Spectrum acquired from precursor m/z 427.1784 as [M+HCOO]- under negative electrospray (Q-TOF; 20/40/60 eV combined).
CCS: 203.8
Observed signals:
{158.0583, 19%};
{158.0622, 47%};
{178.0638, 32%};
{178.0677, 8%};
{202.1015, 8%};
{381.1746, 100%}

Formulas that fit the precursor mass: C21H23FN4O2 (-0.8 ppm), C12H25F2N8O2P (-1.1 ppm), C14H23FN10S (-2.6 ppm), C18H24F2N4O3 (-3.8 ppm), C18H33ClFO3P (-9.9 ppm); 76 CHNOPSFCl formulas within 10 ppm
Best-fit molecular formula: C21H23FN4O2
Best-matching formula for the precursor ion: C22H24FN4O4-
Present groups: amide; lactam; benzene ring; pyridine; pyrrolidine; aryl fluoride
Proposed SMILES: O=C(NCc1ccnc(N2CCCC2)c1)c1cc(N2CCCC2=O)ccc1F
Substance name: 2-fluoro-5-(2-oxopyrrolidin-1-yl)-N-{[2-(pyrrolidin-1-yl)pyridin-4-yl]methyl}benzamide
